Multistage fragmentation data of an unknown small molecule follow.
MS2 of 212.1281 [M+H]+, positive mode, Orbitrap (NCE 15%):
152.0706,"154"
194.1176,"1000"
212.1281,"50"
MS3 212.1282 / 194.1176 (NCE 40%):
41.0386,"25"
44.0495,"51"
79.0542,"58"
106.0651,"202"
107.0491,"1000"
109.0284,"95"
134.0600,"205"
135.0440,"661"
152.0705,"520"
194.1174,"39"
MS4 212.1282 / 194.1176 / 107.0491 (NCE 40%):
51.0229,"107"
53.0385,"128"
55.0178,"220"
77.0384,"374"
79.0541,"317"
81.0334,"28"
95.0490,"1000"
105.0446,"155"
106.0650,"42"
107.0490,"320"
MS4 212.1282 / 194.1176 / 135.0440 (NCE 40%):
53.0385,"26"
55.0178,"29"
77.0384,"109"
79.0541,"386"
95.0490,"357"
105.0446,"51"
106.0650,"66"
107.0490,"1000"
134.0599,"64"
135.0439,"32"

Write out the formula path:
C11H18NO3+, minus H2O gives C11H16NO2+, minus C4H9NO gives C7H7O+
C11H18NO3+, minus H2O gives C11H16NO2+, minus C3H9N gives C8H7O2+
Formula: C11H17NO3
Class: Phenols / Benzenediols
Smiles: c1(O)ccc(C(O)CNC(C)C)cc1O
Name: Isoproterenol
